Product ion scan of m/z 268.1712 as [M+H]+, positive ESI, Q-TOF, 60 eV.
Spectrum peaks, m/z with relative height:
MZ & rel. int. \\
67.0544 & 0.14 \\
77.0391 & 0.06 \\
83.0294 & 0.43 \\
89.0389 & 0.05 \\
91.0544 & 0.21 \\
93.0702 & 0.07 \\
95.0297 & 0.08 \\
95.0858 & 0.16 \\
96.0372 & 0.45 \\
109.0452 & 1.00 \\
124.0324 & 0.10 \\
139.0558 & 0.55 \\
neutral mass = 267.1635
precursor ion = C15H23FNO2+
fragments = 139.0558 C8H8FO+; 109.0452 C7H6F+; 96.0372 C6H5F+
diagnostic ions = 109.0452 = fluorobenzyl; 91.0544 = benzyl/tropylium; 77.0391 = phenyl
formula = C15H22FNO2
rdbe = 5
groups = alcohol, methoxy, secondary amine, benzene ring, aryl fluoride
smiles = COc1ccc(F)c(CNC2(CCO)CCCC2)c1
